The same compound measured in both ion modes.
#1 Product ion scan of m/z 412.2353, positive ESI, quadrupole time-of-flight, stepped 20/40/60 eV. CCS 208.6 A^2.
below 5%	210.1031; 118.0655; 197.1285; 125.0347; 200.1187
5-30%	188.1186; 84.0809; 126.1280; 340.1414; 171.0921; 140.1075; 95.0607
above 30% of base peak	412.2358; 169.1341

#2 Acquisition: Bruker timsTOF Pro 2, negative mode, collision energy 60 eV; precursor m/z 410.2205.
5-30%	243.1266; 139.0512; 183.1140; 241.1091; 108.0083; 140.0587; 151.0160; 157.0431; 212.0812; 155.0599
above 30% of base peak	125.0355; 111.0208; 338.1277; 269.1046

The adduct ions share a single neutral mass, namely 411.2280 from 412.2353 as [M+H]+, 411.2278 from 410.2205 as [M-H]-.
FORMULA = C22H29N5O3
FRAGMENTS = from the [M-H]- precursor, 338.1277 C17H16N5O3-; 269.1046 C14H13N4O2-; 243.1266 C13H15N4O-; 139.0512 C6H7N2O2-; 111.0208 C4H3N2O2-
SMILES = CCCC1(CCC)NC(=O)N(CC(=O)Nc2c(C)nn(-c3ccccc3)c2C)C1=O
